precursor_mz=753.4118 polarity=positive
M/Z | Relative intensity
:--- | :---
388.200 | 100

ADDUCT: [2M+Na]+
NEUTRAL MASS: 365.2103
FORMULA: C22H27N3O2
FRAGMENTS: 388.200 C22H27N3NaO2+
INSTRUMENT: Bruker timsTOF Pro 2
COLLISION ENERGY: stepped 20/40/60 eV
CCS: 272.5
